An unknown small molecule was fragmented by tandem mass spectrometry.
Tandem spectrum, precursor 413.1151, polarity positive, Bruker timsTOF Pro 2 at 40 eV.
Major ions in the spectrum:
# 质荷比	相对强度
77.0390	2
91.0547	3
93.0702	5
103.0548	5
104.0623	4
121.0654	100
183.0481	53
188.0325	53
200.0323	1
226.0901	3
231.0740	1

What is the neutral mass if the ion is [M+H]+? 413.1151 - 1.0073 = 412.1078 Da.
10 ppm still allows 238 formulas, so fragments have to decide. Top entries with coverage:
C19H17ClF4N4 +0.1 ppm, 100%
C17H14ClFN10 +0.7 ppm, 100%
C18H18F2N2O7 -0.9 ppm, 100%
C19H19F3N2O3S +2.4 ppm, 100%
Fragment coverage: C19H19F3N2O3S equals C19H17ClF4N4. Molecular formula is C19H19F3N2O3S (+2.4 ppm, RDBE 10).
Fragment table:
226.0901 C11H16NO2S+, loss of C8H4F3NO
188.0325 C8H5F3NO+, loss of C11H15NO2S
104.0623 C8H8+, loss of C11H12F3N2O3S
103.0548 C8H7+, loss of C11H13F3N2O3S
91.0547 C7H7+, loss of C12H13F3N2O3S; benzyl/tropylium
Result: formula C19H19F3N2O3S, SMILES CC(c1ccc(S(C)(=O)=O)cc1)N(C)Cc1nc2cc(C(F)(F)F)ccc2o1
